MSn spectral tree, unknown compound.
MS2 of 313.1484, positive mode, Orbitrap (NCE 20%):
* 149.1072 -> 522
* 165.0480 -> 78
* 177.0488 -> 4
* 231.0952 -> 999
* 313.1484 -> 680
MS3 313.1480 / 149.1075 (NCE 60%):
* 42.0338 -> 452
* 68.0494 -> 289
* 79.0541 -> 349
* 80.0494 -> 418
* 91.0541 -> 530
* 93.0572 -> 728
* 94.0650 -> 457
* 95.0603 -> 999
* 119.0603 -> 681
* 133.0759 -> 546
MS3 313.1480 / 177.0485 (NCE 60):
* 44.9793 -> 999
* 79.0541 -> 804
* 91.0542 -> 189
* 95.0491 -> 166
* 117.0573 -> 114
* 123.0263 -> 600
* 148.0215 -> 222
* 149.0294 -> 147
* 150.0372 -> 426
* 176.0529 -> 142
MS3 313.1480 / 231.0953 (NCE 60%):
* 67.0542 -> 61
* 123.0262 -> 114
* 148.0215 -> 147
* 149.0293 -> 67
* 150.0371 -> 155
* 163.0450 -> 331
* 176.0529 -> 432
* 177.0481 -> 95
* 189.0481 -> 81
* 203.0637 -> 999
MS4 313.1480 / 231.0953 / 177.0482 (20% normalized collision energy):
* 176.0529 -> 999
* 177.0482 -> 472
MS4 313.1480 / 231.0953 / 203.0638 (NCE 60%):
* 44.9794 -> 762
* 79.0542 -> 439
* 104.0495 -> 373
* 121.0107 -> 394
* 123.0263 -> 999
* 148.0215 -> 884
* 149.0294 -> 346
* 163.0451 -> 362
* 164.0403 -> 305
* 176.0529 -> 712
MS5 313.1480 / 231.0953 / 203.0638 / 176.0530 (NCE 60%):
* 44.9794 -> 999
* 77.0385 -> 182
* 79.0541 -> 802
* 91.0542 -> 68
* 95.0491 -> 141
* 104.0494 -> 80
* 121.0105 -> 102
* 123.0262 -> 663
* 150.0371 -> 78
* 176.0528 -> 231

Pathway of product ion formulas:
C17H21N4S+, minus C8H8N2S gives C9H13N2+
C17H21N4S+, minus C8H12N2 gives C9H9N2S+
C17H21N4S+, minus C4H6N2 gives C13H15N2S+, minus C4H6 gives C9H9N2S+
C17H21N4S+, minus C4H6N2 gives C13H15N2S+, minus C2H4 gives C11H11N2S+, minus CHN gives C10H10NS+
1. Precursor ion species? [M+H]+
2. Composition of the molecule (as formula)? C17H20N4S
3. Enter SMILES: Cc1cccc2sc(N3CCCCC3c3cnn(C)c3)nc12
